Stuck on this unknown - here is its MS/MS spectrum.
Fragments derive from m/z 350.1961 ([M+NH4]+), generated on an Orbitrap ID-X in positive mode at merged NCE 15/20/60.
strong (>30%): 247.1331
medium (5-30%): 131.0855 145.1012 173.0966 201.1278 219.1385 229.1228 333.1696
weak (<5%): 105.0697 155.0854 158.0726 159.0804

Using [M+NH4]+, the arithmetic 350.1961 - 18.0338 gives 332.1623 Da for M.
We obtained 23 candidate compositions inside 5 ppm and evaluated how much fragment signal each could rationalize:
C19H24O5 -0.3 ppm, 100%
C10H26FN4O5P -0.6 ppm, 91%
C13H25N4O4P +2.8 ppm, 82%
The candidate C19H24O5 wins on explained fragment intensity; error -0.3 ppm, RDBE 8.
What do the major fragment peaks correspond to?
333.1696 C19H25O5+, loss of ammonia from the adduct (H3N)
247.1331 C15H19O3+, loss of C4H9NO2
229.1228 C15H17O2+, loss of C4H11NO3
201.1278 C14H17O+, loss of C5H11NO4
173.0966 C12H13O+, loss of C7H15NO4
145.1012 C11H13+, loss of C8H15NO5
131.0855 C10H11+, loss of C9H17NO5
Matched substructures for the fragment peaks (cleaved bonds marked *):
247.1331 *C1C2C(CC(C)C3C=CC(=O)C13C)OC(=O)C2C
Biosynthetic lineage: Terpenoids; Sesquiterpenoids; Pseudoguaiane sesquiterpenoids
The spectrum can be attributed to Arnicolide D, C19H24O5, C=C(C)C(=O)OC1C2C(CC(C)C3C=CC(=O)C31C)OC(=O)C2C.
